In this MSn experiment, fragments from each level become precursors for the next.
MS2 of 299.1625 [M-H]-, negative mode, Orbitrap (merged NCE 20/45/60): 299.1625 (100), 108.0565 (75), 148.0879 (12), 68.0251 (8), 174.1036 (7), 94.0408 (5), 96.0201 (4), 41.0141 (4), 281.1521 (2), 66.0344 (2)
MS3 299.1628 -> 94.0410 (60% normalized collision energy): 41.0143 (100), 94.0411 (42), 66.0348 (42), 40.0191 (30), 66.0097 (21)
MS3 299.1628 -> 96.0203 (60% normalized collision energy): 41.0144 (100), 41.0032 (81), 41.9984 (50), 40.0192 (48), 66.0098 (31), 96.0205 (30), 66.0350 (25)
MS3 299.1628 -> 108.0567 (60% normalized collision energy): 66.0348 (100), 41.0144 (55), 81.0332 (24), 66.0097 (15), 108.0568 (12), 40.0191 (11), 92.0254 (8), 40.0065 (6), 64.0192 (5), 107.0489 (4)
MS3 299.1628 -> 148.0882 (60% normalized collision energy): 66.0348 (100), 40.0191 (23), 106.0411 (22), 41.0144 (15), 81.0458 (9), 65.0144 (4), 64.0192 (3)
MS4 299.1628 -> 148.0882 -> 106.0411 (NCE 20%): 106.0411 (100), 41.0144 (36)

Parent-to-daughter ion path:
C15H19N6O- -(C11H15N3O)-> C4H4N3-
C15H19N6O- -(C12H17N3)-> C3H2N3O-
C15H19N6O- -(C10H13N3O)-> C5H6N3-
C15H19N6O- -(C7H9N3O)-> C8H10N3- -(C3H6)-> C5H4N3-
1. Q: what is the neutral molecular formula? C15H20N6O
2. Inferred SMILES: C1(c2ncn[nH]2)CCC(CNc2cc(C)nc(C3CC3)n2)O1
